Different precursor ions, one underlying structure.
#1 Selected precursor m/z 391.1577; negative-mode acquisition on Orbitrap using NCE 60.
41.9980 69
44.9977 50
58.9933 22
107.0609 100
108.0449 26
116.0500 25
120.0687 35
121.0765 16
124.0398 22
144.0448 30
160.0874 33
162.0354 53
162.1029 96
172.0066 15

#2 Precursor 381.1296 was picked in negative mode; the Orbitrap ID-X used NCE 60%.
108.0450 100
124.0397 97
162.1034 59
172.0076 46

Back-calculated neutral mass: 346.1595 from 391.1577 as [M+HCOO]-; 346.1602 from 381.1296 as [M+Cl]-.
formula	C18H20F2N4O
fragments	from the [M+HCOO]- precursor, 162.1029 C9H12N3-; 160.0874 C9H10N3-; 120.0687 C7H8N2-; 107.0609 C6H7N2-; 41.9980 CNO-
smiles	O=C(NC(c1ccccc1)C(F)F)N1CCn2nc(C3CC3)cc2C1
